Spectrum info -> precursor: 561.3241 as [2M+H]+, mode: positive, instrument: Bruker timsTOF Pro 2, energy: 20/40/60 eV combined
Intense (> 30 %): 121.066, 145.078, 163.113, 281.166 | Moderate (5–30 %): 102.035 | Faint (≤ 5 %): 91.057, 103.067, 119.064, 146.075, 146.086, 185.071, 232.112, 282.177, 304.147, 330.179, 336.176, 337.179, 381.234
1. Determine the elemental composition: C15H21FN2O2
2. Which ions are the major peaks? 281.166 C15H22FN2O2+, 145.078 C6H10FN2O+, 102.035 C4H5FNO+
3. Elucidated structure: CC(C)Oc1ccc(C(C)NC(=O)N2CC(F)C2)cc1
